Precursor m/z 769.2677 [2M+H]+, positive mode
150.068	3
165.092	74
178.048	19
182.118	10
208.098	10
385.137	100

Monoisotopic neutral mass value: 384.1297. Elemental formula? C18H19F3N2O4. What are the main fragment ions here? 385.137 C18H20F3N2O4+, 182.118 C10H16NO2+. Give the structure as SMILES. COc1ccc(CCNC(=O)Nc2ccc(OC(F)(F)F)cc2)cc1OC. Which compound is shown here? 3-[2-(3,4-dimethoxyphenyl)ethyl]-1-[4-(trifluoromethoxy)phenyl]urea. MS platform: Bruker timsTOF Pro 2. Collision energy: 20/40/60 eV combined. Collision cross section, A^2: 261.8.
